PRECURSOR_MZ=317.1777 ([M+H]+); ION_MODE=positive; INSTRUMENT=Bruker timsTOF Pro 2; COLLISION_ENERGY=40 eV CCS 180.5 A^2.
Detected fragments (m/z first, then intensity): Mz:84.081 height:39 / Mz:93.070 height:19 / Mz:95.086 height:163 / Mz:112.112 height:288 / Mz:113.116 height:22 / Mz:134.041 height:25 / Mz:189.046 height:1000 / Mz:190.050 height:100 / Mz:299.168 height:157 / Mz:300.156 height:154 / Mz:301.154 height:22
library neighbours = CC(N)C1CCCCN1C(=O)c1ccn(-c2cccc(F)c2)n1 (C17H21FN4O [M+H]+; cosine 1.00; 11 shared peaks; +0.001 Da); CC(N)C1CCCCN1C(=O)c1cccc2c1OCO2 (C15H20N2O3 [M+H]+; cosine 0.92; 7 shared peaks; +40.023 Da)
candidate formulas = C17H21FN4O (+1.5 ppm), C9H25FN6O3S (+3.6 ppm), C17H24N4S (-5.5 ppm); 25 CHNOPSFCl formulas within 10 ppm
formula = C17H21FN4O
fragments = 299.168 C17H20FN4+, 189.046 C10H6FN2O+, 112.112 C7H14N+, 95.086 C7H11+, 84.081 C5H10N+
groups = amide; primary amine; benzene ring; piperidine; pyrazole; aryl fluoride
smiles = CC(N)C1CCCCN1C(=O)c1ccn(-c2ccccc2F)n1
name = 1-{1-[1-(2-fluorophenyl)-1H-pyrazole-3-carbonyl]piperidin-2-yl}ethan-1-amine
